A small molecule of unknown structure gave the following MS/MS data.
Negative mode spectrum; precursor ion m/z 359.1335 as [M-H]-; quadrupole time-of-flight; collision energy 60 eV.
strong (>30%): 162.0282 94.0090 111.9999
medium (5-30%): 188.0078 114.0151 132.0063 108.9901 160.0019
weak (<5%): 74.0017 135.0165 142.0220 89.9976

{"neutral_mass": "360.1409", "fragments": "188.0078 C6HF3N3O-; 162.0282 C5H3F3N3-; 132.0063 C5HF3N-; 114.0151 C5H2F2N-; 111.9999 C5F2N-", "formula": "C15H19F3N4O3", "rdbe": "7", "smiles": "CC1CN(C(=O)Nc2ccc(C(F)(F)F)nn2)CC2(CCOC2C)O1", "name": "1,7-dimethyl-N-[6-(trifluoromethyl)pyridazin-3-yl]-2,6-dioxa-9-azaspiro[4.5]decane-9-carboxamide"}
